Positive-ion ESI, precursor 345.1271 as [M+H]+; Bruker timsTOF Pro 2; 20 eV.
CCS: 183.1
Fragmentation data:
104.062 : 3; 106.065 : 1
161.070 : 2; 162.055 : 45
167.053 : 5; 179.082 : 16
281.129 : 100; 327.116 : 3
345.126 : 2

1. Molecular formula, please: C18H20N2O3S
2. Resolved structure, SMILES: CNC(=O)c1cccc(C(=O)NC(CS(C)=O)c2ccccc2)c1
